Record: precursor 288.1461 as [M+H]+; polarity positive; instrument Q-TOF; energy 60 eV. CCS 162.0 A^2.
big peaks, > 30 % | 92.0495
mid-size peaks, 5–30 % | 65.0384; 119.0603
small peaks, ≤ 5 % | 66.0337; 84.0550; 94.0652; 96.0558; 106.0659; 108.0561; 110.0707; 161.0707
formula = C14H17N5O2
smiles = Cc1cccc(C(=O)N2CCOC(c3nc(C)n[nH]3)C2)n1
